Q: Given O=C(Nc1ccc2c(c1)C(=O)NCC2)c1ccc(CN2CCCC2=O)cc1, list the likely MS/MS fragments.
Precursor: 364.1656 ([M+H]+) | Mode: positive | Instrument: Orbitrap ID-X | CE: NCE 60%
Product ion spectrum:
236.1073: 10 (C16H14NO+)
208.1124: 8 (C15H14N+)
202.0865: 12 (C12H12NO2+)
119.0492: 100 (C8H7O+)
118.0414: 44 (C8H6O+)
109.0649: 10
91.0543: 15 (C7H7+)
90.0465: 18 (C7H6+)
